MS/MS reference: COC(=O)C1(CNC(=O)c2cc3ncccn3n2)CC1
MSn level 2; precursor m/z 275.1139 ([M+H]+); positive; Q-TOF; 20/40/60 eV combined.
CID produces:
low abundance (0-5%) | 113.0602,175.0621,275.1145
less abundant (5-30%) | 99.0446,118.0407,91.0298,81.0347
abundant (30-100%) | 146.0357,243.0885,145.0517
Collision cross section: 161.3
